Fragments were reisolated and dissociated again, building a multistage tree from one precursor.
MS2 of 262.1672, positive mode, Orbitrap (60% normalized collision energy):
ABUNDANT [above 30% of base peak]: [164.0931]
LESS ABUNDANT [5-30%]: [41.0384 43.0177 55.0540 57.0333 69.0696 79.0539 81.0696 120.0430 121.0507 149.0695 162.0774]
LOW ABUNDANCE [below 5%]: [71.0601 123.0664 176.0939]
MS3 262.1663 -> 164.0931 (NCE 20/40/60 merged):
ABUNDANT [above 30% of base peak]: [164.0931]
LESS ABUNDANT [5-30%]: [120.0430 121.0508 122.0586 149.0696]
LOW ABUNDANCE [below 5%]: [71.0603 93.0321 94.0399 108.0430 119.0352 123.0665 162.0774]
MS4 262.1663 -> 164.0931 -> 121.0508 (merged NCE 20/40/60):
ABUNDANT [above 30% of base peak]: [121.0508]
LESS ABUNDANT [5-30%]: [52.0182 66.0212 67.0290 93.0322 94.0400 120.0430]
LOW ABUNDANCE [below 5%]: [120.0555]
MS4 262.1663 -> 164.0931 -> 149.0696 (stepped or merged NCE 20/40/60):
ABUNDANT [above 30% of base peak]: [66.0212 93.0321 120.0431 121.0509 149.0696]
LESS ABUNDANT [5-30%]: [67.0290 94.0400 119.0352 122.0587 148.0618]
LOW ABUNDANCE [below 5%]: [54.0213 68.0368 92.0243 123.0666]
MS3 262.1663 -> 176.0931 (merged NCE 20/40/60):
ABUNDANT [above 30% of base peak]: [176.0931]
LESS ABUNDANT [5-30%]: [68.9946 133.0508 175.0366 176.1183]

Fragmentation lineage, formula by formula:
C13H20N5O+ -(C6H10O)-> C7H10N5+ -(C2H5N)-> C5H5N4+
C13H20N5O+ -(C6H10O)-> C7H10N5+ -(CH3)-> C6H7N5+
C13H20N5O+ -(C5H10O)-> C8H10N5+
{"adduct": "[M+H]+", "formula": "C13H19N5O", "smiles": "CN(C)c1ncnc2c1ncn2CC1CCCOC1"}
